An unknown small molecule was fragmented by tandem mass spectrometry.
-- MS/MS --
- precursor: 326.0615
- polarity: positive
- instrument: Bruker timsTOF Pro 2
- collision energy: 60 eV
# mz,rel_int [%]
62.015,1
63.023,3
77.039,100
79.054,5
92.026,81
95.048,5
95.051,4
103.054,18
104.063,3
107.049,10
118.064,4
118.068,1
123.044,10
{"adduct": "[M+H]+", "formula": "C15H16ClNO3S", "groups": "methoxy; sulfonamide; benzene ring; aryl chloride", "smiles": "COc1ccc(S(=O)(=O)NCCc2cccc(Cl)c2)cc1"}
